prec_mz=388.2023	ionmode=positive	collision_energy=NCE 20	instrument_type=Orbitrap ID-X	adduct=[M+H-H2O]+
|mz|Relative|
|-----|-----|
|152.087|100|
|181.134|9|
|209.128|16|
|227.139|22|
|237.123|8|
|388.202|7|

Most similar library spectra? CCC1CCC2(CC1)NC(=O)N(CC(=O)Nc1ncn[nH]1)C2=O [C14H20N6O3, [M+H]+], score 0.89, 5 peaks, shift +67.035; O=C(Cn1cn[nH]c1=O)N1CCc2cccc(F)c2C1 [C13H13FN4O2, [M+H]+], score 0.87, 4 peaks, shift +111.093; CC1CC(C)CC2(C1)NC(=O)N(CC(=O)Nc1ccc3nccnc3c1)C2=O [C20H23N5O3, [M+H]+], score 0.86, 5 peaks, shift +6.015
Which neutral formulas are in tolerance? C13H32FN5O6S (-0.4 ppm), C21H28FN3O4 (-2.0 ppm), C12H27F4N9S (+2.4 ppm); 41 CHNOPSFCl formulas within 5 ppm
What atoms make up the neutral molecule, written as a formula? C21H28FN3O4
Structural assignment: CC1CC(C)CC2(C1)NC(=O)N(CC(=O)NC(C)C(O)c1ccc(F)cc1)C2=O
